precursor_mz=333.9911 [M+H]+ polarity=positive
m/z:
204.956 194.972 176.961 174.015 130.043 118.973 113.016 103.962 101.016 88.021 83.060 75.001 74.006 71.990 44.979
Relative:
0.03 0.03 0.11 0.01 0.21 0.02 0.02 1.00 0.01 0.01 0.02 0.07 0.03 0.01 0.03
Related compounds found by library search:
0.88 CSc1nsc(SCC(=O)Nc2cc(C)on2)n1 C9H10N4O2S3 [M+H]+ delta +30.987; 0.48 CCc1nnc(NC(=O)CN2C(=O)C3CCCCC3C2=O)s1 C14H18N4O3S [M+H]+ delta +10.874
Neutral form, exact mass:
332.9846
Formula:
C9H11N5OS4
MS2 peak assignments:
204.956 C5H5N2OS3+; 176.961 C4H5N2S3+; 130.043 C4H8N3S+
Structure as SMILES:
CCc1nnc(NC(=O)CSc2nc(SC)ns2)s1
Which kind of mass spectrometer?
Orbitrap ID-X
Which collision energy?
60% (normalized)
